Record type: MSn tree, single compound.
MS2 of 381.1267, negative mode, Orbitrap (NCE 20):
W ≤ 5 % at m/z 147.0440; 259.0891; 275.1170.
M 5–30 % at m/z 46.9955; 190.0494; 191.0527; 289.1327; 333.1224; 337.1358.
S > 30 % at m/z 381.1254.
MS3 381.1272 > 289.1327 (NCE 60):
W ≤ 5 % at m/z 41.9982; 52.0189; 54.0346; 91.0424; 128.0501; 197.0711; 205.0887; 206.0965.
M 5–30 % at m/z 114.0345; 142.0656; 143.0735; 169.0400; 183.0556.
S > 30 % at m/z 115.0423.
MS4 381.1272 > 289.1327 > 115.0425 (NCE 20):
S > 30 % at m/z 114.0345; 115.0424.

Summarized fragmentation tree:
C21H21N2O3S- -(C2H4O2S)-> C19H17N2O- -(C11H12NO)-> C8H5N-
Adduct	[M-H]-
Formula	C21H22N2O3S
Smiles	CSCCC(NC(=O)c1ccc2ccn(Cc3ccccc3)c2c1)C(=O)O
